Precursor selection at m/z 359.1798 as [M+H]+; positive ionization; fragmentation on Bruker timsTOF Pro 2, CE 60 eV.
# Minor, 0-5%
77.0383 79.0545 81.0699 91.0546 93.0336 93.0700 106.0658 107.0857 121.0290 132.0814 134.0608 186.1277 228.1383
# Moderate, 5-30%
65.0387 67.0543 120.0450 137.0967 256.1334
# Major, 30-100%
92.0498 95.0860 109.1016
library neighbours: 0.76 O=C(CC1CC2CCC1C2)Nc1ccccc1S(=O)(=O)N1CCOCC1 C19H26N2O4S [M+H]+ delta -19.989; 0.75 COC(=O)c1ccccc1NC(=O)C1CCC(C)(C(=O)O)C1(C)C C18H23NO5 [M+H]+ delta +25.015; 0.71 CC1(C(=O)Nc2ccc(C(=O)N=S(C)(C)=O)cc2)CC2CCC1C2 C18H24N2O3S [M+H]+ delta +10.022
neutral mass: 358.1715
candidate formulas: C20H26N2O2S (+2.9 ppm), C17H25ClF2N4 (-3.0 ppm), C12H31ClN6S2 (-4.2 ppm), C12H30N4O4S2 (+4.7 ppm), C11H23N10O2P (-5.0 ppm); 67 CHNOPSFCl formulas within 10 ppm
formula: C20H26N2O2S
fragments: 109.1016 C8H13+, 95.0860 C7H11+, 92.0498 C6H6N+
groups: amide, thioether, benzene ring
smiles: C1CSCCN1C(=O)c1cccc(NC(=O)CC2CC3CCC2C3)c1
name: 2-{bicyclo[2.2.1]heptan-2-yl}-N-[3-(thiomorpholine-4-carbonyl)phenyl]acetamide
